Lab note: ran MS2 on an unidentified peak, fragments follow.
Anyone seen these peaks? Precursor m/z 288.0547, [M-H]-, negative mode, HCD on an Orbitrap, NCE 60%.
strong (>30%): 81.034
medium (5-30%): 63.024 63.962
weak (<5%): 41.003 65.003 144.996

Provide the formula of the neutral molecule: C11H15NO6S. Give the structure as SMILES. CCC1(O)CN(S(=O)(=O)c2cc(C(=O)O)oc2C)C1.
